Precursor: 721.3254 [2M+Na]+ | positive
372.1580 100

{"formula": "C22H23NO3", "instrument": "Bruker timsTOF Pro 2", "collision_energy": "20/40/60 eV combined", "ccs": "276.4"}
